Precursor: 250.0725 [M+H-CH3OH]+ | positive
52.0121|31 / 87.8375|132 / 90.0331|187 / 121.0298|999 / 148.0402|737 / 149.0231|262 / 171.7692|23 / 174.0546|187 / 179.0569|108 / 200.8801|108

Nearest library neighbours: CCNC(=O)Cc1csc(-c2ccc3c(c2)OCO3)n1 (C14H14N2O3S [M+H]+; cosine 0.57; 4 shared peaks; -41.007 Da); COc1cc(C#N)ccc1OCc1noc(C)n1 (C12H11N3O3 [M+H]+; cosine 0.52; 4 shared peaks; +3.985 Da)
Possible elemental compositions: C14H19NOS2 (+2.2 ppm), C9H11F4N5O (+5.2 ppm), C12H16N3O3P (-5.3 ppm), C13H15NO6 (+5.3 ppm), C9H17FN3O4P (-9.4 ppm); 25 CHNOPSFCl formulas within 10 ppm
So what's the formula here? C13H15NO6
Structural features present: carboxylic acid; amide; methoxy; benzene ring
Assigned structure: COCCC(NC(=O)c1ccc2c(c1)OCO2)C(=O)O
MS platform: Bruker timsTOF Pro 2
Collision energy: 60 eV
Collision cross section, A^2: 150.7
